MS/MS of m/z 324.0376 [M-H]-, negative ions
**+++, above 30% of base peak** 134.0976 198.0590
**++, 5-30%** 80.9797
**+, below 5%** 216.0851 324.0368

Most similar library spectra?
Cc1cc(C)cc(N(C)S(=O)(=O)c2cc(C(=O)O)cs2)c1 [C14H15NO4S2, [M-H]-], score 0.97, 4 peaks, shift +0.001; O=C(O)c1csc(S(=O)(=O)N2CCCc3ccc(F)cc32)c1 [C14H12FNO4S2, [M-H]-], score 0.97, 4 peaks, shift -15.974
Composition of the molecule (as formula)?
C14H15NO4S2
What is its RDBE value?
8
Predicted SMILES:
Cc1cccc(N(C)S(=O)(=O)c2cc(C(=O)O)cs2)c1C
What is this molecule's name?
5-[(2,3-dimethylphenyl)(methyl)sulfamoyl]thiophene-3-carboxylic acid
Instrument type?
Bruker timsTOF Pro 2
Which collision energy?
20 eV
CCS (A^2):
185.8
